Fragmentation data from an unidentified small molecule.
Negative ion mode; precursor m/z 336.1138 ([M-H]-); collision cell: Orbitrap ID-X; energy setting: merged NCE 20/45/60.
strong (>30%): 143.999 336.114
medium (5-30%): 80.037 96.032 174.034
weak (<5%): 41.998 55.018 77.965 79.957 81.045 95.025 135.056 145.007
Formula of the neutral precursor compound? C14H19N5O3S. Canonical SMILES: COc1ccnc(N2CCN(S(=O)(=O)c3cn[nH]c3C)CC2)c1.
